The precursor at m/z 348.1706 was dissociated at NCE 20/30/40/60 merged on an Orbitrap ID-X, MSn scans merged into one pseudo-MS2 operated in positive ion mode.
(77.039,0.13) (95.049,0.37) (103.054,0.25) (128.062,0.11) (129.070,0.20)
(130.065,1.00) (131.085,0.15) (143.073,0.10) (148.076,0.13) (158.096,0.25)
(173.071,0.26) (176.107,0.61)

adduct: [M+H]+
neutral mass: 347.1634
formula: C21H21N3O2
fragments: 176.107 C11H14NO+; 173.071 C10H9N2O+; 158.096 C11H12N+; 148.076 C9H10NO+; 131.085 C10H11+; 130.065 C9H8N+; 129.070 C10H9+; 103.054 C8H7+
name: N-[(1H-indol-7-yl)methyl]-3H-spiro[2-benzofuran-1,3'-pyrrolidine]-1'-carboxamide
smiles: O=C(NCc1cccc2cc[nH]c12)N1CCC2(C1)OCc1ccccc12
